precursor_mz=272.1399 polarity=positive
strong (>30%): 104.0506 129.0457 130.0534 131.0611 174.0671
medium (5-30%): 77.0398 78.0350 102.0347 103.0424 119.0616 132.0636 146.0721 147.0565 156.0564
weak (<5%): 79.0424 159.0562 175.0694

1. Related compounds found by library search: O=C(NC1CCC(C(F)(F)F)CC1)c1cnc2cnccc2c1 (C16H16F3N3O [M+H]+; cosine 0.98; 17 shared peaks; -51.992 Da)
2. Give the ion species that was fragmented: [M+H]+
3. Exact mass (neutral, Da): 271.1321
4. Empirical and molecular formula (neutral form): C15H17N3O2
5. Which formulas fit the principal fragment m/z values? 131.0611 C8H7N2+; 130.0534 C8H6N2+; 129.0457 C8H5N2+
6. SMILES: O=C(NC1CCC(O)CC1)c1cnc2cnccc2c1
7. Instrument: Bruker timsTOF Pro 2
8. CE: 60 eV
9. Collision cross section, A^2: 175.2
